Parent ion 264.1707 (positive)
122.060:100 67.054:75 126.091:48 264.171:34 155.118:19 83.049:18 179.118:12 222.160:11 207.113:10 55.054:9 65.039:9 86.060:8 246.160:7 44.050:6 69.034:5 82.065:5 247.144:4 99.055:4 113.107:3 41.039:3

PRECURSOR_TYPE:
[M+H]+
If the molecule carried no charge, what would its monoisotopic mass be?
263.1634
Formula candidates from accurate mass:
C14H21N3O2 (+0.2 ppm), C9H22ClN7 (+3.4 ppm), C11H22FN3O3 (-4.2 ppm); 4 CHNOPSFCl formulas within 5 ppm
Assigned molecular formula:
C14H21N3O2
Major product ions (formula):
155.118 C8H15N2O+, 126.091 C7H12NO+, 122.060 C7H8NO+, 83.049 C5H7O+, 67.054 C5H7+
Molecular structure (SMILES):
CC1(C)CC(=O)NCCN1Cc1ncc(C2CC2)o1
Which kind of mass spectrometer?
Orbitrap ID-X
Which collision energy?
merged NCE 20/30/60
